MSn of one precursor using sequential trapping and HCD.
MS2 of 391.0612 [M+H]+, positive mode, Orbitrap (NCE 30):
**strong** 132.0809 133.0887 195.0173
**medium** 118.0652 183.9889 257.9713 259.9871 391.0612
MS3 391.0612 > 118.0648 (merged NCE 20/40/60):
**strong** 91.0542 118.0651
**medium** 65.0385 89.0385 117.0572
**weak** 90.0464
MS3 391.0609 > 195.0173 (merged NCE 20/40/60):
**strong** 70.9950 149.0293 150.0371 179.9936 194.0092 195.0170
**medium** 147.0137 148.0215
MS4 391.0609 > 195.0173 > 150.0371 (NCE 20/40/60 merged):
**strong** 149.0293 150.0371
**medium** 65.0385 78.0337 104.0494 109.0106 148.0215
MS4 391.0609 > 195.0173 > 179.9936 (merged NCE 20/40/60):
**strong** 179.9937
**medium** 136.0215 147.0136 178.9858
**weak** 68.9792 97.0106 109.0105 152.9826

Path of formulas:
C18H19N2O2S3+ -(C10H11NO2S3)-> C8H8N+
C18H19N2O2S3+ -(C9H10NO2S)-> C9H9NS2+ -(CHS)-> C8H8NS+
C18H19N2O2S3+ -(C9H10NO2S)-> C9H9NS2+ -(CH3)-> C8H6NS2+
{"formula": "C18H18N2O2S3", "smiles": "Cc1csc(-c2cc(S(=O)(=O)N3c4ccccc4CC3C)c(C)s2)n1"}
